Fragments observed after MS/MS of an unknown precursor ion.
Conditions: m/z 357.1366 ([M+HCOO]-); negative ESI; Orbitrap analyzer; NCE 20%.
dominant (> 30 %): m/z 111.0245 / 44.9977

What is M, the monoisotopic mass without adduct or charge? 312.1386. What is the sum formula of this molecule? C17H17FN4O. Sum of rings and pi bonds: 11. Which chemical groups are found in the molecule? benzene ring, pyrazole, aryl fluoride. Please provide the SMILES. Fc1ccc(OCCNc2nccn3nc(C4CC4)cc23)cc1.
